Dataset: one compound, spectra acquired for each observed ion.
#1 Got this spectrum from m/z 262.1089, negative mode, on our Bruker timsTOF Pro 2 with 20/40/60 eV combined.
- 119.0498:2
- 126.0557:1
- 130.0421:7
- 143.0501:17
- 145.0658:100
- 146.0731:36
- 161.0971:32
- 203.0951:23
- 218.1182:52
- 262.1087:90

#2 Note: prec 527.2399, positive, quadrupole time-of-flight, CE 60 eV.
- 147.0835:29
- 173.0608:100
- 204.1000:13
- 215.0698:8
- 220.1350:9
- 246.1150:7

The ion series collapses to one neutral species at 263.1162 from 262.1089 as [M-H]-, 263.1163 from 527.2399 as [2M+H]+.
Formula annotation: C14H17NO4
Label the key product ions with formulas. from the [2M+H]+ precursor, 220.1350 C13H18NO2+, 215.0698 C13H11O3+, 204.1000 C12H14NO2+, 173.0608 C11H9O2+
Name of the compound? 2-(4-methoxyphenyl)-1-methyl-6-oxopiperidine-3-carboxylic acid
Candidate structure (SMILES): COc1ccc(C2C(C(=O)O)CCC(=O)N2C)cc1
